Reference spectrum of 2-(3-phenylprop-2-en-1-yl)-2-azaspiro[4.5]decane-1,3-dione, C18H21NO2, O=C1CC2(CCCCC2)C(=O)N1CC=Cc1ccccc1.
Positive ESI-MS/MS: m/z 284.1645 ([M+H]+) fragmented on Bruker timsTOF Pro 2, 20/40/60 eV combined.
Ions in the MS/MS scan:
Peak	mz	intensity
1	91.0549	19
2	115.0547	36
3	117.0706	100
4	180.1024	3
5	284.1654	10
